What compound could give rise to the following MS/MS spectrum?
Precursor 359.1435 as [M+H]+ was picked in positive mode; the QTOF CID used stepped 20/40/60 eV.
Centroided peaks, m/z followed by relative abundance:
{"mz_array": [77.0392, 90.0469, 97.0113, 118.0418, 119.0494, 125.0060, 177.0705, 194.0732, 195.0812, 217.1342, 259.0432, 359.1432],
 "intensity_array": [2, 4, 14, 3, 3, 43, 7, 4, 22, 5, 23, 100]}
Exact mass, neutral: 358.1351. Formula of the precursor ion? C19H23N2O3S+. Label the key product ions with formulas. 259.0432 C14H11O3S+; 217.1342 C13H17N2O+; 125.0060 C6H5OS+; 97.0113 C5H5S+; 90.0469 C7H6+. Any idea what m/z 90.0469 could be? C7H6+. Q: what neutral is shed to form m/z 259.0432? C5H12N2. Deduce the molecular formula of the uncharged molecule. C19H22N2O3S. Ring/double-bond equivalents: 10. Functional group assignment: amide; secondary amine; benzene ring; pyrrolidine. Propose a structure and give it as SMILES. CN(C(=O)c1ccccc1CS(=O)(=O)c1ccccc1)C1CCNC1. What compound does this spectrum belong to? 2-[(benzenesulfonyl)methyl]-N-methyl-N-(pyrrolidin-3-yl)benzamide.
